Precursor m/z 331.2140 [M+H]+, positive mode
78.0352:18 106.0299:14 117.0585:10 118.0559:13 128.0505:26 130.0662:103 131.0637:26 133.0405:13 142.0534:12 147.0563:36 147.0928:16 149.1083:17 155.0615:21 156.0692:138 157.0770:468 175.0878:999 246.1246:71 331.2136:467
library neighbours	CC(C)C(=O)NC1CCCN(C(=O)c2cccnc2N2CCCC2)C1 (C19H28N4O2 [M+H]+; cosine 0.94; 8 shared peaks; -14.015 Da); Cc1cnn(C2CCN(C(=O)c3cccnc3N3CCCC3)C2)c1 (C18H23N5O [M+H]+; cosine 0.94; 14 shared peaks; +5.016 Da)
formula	C18H26N4O2
fragments	246.1246 C13H16N3O2+, 175.0878 C10H11N2O+, 157.0770 C10H9N2+, 156.0692 C10H8N2+, 130.0662 C9H8N+
rdbe	8
smiles	O=C(NCCC(=O)N1CCCCC1)c1cccnc1N1CCCC1
name	N-[3-oxo-3-(piperidin-1-yl)propyl]-2-(pyrrolidin-1-yl)pyridine-3-carboxamide
instrument	Bruker timsTOF Pro 2
collision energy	stepped 20/40/60 eV
ccs	187.6
